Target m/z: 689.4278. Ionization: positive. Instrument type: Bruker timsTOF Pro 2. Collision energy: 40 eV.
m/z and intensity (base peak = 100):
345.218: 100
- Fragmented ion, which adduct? [2M+H]+
- Monoisotopic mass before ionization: 344.2100
- Anyone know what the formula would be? C20H28N2O3
- Annotate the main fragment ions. 345.218 C20H29N2O3+
